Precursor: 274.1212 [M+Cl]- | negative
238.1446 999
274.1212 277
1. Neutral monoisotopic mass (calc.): 239.1521
2. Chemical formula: C13H21NO3
3. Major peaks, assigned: 238.1446 C13H20NO3-
4. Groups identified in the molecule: carboxylic acid, amide
5. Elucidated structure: C1CCCC1C(=O)NC1CCC(C(=O)O)CC1
6. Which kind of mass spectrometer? Orbitrap ID-X
7. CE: 15% (normalized)
